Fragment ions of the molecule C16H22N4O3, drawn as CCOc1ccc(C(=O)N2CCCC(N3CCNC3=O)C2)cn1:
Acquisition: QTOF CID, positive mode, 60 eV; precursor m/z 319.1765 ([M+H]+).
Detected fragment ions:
66.0340 (7, C4H4N+), 84.0813 (4, C5H10N+), 94.0298 (58, C5H4NO+), 122.0248 (100, C6H4NO2+)
